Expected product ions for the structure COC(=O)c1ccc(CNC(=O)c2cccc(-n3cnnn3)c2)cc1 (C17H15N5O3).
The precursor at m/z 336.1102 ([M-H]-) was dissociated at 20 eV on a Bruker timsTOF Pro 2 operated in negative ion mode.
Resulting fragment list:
308.1048  100, 336.1104  91 = C17H14N5O3-, 117.0465  43, 131.0615  24, 264.1153  24, 190.0509  16 = C10H8NO3-, 104.0510  16 = C7H6N-, 116.0381  10, 281.0938  9, 132.0456  4 = C8H6NO-, 102.0342  3 = C7H4N-, 174.0666  3, 249.0898  2
CCS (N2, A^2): 187.2
